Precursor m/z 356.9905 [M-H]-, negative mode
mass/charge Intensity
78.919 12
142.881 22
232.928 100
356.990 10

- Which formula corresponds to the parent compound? C13H15BrN2O3S
- Which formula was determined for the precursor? C13H14BrN2O3S-
- Are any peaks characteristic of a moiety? 78.919 = bromide
- Compound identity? 2-bromo-N-(5-ethyl-3-methyl-1,2-oxazol-4-yl)-5-methylbenzene-1-sulfonamide
- Structure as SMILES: CCc1onc(C)c1NS(=O)(=O)c1cc(C)ccc1Br
- Instrument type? Bruker timsTOF Pro 2
- Which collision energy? 20 eV
- CCS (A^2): 165.5
